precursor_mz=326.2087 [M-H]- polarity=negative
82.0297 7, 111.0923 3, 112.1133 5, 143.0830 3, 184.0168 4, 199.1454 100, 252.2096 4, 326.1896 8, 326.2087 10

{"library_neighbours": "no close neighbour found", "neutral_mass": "327.2158", "formula": "C16H29N3O4", "fragments": "252.2096 C14H26N3O-; 199.1454 C10H19N2O2-; 143.0830 C6H11N2O2-; 112.1133 C7H14N-; 82.0297 C4H4NO-", "groups": "carboxylic acid; amide; tertiary amine; piperazine; morpholine", "smiles": "CC(C)CC(C(=O)O)N1CCN(C(=O)CN2CCOCC2)CC1", "instrument": "Orbitrap ID-X", "collision_energy": "NCE 45"}
